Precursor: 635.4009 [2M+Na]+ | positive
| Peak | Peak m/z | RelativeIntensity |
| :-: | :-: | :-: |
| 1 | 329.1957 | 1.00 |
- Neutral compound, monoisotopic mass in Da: 306.2056
- From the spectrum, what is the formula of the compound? C16H26N4O2
- MS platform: Bruker timsTOF Pro 2
- Energy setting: 60 eV
- Collision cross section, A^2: 261.2
